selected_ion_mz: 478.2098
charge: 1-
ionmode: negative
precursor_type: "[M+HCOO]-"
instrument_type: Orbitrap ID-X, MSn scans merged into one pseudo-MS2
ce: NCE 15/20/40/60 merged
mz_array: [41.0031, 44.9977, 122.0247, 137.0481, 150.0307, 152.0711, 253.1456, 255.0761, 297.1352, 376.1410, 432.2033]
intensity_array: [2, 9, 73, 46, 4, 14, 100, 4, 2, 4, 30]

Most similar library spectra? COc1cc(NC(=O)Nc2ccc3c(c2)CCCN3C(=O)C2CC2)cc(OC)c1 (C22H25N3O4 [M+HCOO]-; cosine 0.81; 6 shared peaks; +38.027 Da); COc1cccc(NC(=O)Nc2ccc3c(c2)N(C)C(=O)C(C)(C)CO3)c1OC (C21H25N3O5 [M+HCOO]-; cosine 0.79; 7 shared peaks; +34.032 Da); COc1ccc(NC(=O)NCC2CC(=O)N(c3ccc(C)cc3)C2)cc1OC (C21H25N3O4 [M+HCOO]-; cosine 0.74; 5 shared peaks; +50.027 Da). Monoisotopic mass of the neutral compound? 433.2114. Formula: C24H27N5O3. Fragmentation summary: 432.2033 C24H26N5O3-; 376.1410 C20H18N5O3-; 253.1456 C15H17N4-; 152.0711 C8H10NO2-; 137.0481 C7H7NO2-. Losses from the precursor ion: CH2O2 (formic acid from the adduct) to 432.2033. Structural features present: methoxy; urea; benzene ring; piperidine. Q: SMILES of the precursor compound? COc1ccc(NC(=O)Nc2cccc(-c3ccc(N4CCCCC4)nn3)c2)c(OC)c1. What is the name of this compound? 3-(2,4-DIMETHOXYPHENYL)-1-{3-[6-(PIPERIDIN-1-YL)PYRIDAZIN-3-YL]PHENYL}UREA.
